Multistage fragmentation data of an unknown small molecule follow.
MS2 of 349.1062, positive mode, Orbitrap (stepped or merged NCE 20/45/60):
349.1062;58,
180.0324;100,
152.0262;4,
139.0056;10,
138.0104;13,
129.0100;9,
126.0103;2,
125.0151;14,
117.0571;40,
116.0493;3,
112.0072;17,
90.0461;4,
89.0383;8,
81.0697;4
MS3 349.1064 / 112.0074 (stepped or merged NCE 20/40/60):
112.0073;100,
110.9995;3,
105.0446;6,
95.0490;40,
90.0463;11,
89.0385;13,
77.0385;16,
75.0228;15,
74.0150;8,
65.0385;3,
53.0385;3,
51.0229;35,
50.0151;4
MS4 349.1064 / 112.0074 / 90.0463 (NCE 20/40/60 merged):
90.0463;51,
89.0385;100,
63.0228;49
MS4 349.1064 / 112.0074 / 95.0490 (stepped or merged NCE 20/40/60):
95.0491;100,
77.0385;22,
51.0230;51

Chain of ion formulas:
C16H18ClN4O3+, minus C10H13N4O3 gives C6H5Cl+
1. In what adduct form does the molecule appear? [M+H]+
2. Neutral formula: C16H17ClN4O3
3. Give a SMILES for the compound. O=C(NC1CCC(C(=O)O)CC1)c1cnnn1-c1ccccc1Cl
